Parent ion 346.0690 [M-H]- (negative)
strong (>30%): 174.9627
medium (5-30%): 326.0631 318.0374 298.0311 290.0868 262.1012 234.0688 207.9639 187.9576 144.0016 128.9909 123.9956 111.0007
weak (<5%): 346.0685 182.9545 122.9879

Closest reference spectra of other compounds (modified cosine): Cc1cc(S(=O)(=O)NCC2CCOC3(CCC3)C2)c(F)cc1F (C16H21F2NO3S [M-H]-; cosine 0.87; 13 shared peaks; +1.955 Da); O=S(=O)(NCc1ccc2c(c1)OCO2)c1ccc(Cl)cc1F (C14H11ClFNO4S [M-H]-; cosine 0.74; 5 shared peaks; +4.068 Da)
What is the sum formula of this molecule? C15H19ClFNO3S
Give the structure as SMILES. O=S(=O)(NCC1CCOC2(CCC2)C1)c1ccc(Cl)cc1F
Instrument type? Bruker timsTOF Pro 2
Which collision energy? 40 eV
CCS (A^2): 179.7
